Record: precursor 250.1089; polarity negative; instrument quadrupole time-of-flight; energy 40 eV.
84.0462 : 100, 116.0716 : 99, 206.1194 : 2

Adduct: [M-H]-
Neutral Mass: 251.1158
Formula: C13H17NO4
Fragments: 116.0716 C5H10NO2-; 84.0462 C4H6NO-
Smiles: COC(C)(C)C(=O)NCc1cccc(C(=O)O)c1
